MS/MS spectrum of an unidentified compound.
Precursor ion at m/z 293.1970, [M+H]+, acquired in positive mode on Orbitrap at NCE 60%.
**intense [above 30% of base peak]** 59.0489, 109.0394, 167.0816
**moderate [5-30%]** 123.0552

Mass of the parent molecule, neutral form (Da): 292.1899. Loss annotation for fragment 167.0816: C7H14N2. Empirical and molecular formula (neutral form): C15H24N4O2. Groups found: amide, methoxy, primary amine, pyrrolidine, pyrazole. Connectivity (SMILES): COCCn1ncc(C(=O)N2CC3CCCC3(N)C2)c1C.
